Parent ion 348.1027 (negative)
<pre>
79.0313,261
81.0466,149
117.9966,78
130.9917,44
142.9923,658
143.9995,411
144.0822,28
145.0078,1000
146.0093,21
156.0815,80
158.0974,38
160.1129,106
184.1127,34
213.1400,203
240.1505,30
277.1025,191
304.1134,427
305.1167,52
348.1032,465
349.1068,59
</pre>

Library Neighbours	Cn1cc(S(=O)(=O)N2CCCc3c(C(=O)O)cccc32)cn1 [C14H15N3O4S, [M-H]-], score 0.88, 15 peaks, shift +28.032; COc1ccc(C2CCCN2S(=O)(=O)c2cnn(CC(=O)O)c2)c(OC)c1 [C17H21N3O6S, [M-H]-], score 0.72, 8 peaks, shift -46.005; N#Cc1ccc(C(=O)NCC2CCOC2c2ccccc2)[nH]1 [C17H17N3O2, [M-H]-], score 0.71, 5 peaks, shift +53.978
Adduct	[M-H]-
Neutral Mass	349.1096
Formula	C16H19N3O4S
Neutral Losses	CO2 (carbon dioxide) to 304.1134
Rdbe	9
Groups	carboxylic acid, aniline nitrogen, sulfonamide, benzene ring, pyrazole
Smiles	Cc1cc(C)c2c(c1)N(S(=O)(=O)c1cnn(CC(=O)O)c1)CCC2
Instrument	Bruker timsTOF Pro 2
Collision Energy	20/40/60 eV combined
Ccs	176.5
